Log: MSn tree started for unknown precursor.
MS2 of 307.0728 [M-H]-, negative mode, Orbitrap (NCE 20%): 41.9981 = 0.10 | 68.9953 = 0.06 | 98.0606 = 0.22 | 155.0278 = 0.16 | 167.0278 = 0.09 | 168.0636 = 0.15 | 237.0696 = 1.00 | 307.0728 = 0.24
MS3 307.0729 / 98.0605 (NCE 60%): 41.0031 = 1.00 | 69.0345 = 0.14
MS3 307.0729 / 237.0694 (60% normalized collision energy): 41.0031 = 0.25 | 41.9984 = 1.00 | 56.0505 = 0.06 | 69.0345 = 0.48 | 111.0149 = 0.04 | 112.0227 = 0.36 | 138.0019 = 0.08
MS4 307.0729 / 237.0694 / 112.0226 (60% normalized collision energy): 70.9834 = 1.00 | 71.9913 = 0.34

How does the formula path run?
C12H14F3N2O2S-, minus C7H6F3NOS gives C5H8NO-
C12H14F3N2O2S-, minus CHF3 gives C11H13N2O2S-, minus C6H7NO2 gives C5H6NS-
Candidate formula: C12H15F3N2O2S. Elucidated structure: N1(C(=O)Nc2cscc2C)CCC(O)(C(F)(F)F)CC1.
